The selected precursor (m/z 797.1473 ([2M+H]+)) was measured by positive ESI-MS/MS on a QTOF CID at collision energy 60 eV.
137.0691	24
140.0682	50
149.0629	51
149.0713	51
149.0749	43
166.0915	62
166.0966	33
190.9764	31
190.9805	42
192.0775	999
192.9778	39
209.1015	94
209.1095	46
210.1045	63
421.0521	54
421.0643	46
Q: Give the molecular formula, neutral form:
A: C17H17Cl2FN4O2
Q: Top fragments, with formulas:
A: 166.0966 C8H12N3O+, 149.0713 C8H9N2O+
Q: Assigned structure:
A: CC(NC(=O)N1CCc2c(ncn(C)c2=O)C1)c1c(Cl)ccc(F)c1Cl
